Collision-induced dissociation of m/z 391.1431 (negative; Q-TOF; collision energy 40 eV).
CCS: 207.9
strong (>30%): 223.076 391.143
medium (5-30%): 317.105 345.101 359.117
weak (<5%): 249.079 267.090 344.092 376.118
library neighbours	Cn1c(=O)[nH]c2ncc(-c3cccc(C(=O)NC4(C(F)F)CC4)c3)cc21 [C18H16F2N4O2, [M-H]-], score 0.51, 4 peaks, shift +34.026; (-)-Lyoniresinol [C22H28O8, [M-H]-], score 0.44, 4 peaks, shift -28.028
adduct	[M-H]-
neutral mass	392.1485
candidate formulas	C21H20N4O4 (+4.9 ppm), C13H27F2N2O7P (-5.1 ppm), C15H31ClFO6P (-6.9 ppm), C12H19F3N10S (+9.4 ppm); 135 CHNOPSFCl formulas within 10 ppm
formula	C21H20N4O4
smiles	COCC(NC(=O)c1cccc(-c2c[nH]c3nc(=O)n(C)c-3c2)c1)c1ccco1
name	N-[1-(furan-2-yl)-2-methoxyethyl]-3-{1-methyl-2-oxo-1H,2H,4H-imidazo[4,5-b]pyridin-6-yl}benzamide
